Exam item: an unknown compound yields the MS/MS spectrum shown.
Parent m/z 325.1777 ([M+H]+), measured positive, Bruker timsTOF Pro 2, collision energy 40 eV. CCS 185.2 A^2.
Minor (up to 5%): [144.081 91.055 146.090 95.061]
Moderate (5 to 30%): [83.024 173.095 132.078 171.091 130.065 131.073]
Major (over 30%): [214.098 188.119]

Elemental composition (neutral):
C17H20N6O
Substructure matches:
urea, benzene ring, pyrazole
Identify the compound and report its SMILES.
Cc1ccccc1-c1cc(NC(=O)Nc2c(C)n[nH]c2C)n(C)n1
Best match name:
3-(3,5-dimethyl-1H-pyrazol-4-yl)-1-[1-methyl-3-(2-methylphenyl)-1H-pyrazol-5-yl]urea
